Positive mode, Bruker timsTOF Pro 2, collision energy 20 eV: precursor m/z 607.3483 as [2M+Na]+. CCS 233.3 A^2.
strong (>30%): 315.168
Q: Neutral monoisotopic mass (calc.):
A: 292.1787
Q: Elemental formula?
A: C16H24N2O3
Q: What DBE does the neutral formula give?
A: 6
